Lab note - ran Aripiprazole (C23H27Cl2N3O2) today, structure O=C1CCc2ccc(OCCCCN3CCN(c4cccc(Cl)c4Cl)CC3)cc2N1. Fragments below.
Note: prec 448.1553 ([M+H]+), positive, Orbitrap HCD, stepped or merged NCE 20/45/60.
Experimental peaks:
m/z 285.092|1000 <C14H19Cl2N2+>, 176.071|800 <C10H10NO2+>, 98.096|752 <C6H12N+>, 448.156|485 <C23H28Cl2N3O2+>, 164.071|404 <C9H10NO2+>, 148.076|186 <C9H10NO+>, 56.049|185 <C3H6N+>, 188.003|174 <C8H8Cl2N+>, 70.065|162 <C4H8N+>, 153.034|148, 218.117|130 <C13H16NO2+>, 243.045|118 <C11H13Cl2N2+>
